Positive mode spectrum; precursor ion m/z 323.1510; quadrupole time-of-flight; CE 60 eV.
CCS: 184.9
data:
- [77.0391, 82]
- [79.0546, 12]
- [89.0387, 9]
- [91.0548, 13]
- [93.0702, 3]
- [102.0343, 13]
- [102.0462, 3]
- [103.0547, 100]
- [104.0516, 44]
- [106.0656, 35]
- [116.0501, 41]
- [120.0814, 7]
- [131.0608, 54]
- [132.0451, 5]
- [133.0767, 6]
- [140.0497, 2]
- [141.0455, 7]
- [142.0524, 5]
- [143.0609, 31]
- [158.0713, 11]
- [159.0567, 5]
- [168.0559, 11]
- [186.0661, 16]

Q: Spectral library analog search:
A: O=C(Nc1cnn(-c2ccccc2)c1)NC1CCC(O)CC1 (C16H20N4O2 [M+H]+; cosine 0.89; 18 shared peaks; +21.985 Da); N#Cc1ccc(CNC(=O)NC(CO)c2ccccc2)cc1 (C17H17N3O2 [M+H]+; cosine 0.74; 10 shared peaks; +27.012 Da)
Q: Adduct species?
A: [M+H]+
Q: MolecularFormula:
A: C18H18N4O2
Q: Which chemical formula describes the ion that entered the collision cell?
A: C18H19N4O2+
Q: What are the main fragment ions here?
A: 131.0608 C8H7N2+; 103.0547 C8H7+; 77.0391 C6H5+
Q: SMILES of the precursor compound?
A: N(C(=O)NC(CO)c1ccccc1)c1cnn(-c2ccccc2)c1
